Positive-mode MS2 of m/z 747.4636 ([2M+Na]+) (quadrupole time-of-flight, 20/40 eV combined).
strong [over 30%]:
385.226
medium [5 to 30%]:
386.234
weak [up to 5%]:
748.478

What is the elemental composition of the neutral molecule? C21H31FN2O2
